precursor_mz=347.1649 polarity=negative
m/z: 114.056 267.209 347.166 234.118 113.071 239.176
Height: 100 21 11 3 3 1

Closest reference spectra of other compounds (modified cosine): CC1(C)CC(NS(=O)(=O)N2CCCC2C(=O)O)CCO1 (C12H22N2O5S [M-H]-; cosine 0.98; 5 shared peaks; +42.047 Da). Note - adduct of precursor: [M-H]-. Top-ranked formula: C15H28N2O5S. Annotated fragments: 234.118 C10H20NO3S-, 114.056 C5H8NO2-. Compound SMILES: CC(C)(C)C1OCCCC1CNS(=O)(=O)N1CCCC1C(=O)O. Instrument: Bruker timsTOF Pro 2. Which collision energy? 40 eV. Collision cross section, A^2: 184.1.
